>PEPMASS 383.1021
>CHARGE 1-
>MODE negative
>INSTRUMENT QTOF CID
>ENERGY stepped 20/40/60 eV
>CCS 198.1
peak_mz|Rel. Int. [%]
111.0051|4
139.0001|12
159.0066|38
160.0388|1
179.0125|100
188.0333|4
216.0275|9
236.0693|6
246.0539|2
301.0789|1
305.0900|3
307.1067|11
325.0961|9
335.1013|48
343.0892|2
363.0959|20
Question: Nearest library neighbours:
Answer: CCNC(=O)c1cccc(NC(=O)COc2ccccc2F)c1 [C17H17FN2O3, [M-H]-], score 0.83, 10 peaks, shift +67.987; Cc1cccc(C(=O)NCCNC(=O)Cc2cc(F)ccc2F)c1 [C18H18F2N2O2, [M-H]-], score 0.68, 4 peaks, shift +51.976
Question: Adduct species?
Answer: [M-H]-
Question: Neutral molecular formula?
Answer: C18H16F4N2O3
Question: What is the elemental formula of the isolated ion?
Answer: C18H15F4N2O3-
Question: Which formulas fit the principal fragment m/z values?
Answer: 363.0959 C18H14F3N2O3-; 335.1013 C17H14F3N2O2-; 325.0961 C16H13F4N2O-; 307.1067 C16H14F3N2O-; 216.0275 C9H5F3NO2-; 179.0125 C7H3F4O-; 159.0066 C7H2F3O-; 139.0001 C7HF2O-
Question: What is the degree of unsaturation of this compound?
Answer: 10
Question: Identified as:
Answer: N-ethyl-3-{2-[2-fluoro-4-(trifluoromethyl)phenoxy]acetamido}benzamide
Question: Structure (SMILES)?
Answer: CCNC(=O)c1cccc(NC(=O)COc2ccc(C(F)(F)F)cc2F)c1
